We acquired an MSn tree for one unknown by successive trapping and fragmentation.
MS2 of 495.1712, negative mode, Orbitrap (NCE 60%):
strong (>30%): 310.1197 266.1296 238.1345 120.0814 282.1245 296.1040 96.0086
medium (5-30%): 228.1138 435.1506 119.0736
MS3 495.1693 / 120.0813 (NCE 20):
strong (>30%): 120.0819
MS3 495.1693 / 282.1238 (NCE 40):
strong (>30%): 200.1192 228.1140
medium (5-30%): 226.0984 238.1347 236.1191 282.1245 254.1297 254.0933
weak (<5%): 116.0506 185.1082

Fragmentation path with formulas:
C25H27N4O5S-, minus C17H17N3O5S gives C8H10N-
C25H27N4O5S-, minus C9H11NO3S gives C16H16N3O2-
ADDUCT: [M-H]-
FORMULA: C25H28N4O5S
SMILES: CCCc1nn2c(c1-c1ccc(OC)c(S(=O)(=O)Nc3ccc(CC)cc3)c1)NC(=O)CCC2=O
